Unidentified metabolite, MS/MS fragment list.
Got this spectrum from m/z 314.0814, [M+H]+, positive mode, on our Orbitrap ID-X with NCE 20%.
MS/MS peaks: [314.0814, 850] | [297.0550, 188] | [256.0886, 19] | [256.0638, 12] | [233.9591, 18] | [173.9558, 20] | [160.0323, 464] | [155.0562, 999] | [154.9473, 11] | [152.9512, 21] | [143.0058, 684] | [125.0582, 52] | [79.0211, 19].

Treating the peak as [M+H]+ leaves a neutral of 314.0814 - 1.0073 = 313.0741 Da.
formula_candidates=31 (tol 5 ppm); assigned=C12H13ClFN5O2; error=-0.2 ppm; rdbe=8
Peak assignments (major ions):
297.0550 C12H11ClFN4O2+, loss of ammonia (H3N)
160.0323 C7H8ClFN+, loss of C5H6N4O2
155.0562 C5H7N4O2+, loss of C7H7ClFN
143.0058 C7H5ClF+, loss of C5H9N5O2
Likely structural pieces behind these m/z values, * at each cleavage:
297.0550 *c1nonc1C(=O)NCCNCc1c(F)cccc1Cl
160.0323 *NCc1c(F)cccc1Cl
155.0562 *CCNC(=O)c1nonc1N
143.0058 *Cc1c(F)cccc1Cl
Annotated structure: 4-amino-N-{2-[(2-chloro-6-fluorobenzyl)amino]ethyl}-1,2,5-oxadiazole-3-carboxamide (C12H13ClFN5O2), Nc1nonc1C(=O)NCCNCc1c(F)cccc1Cl
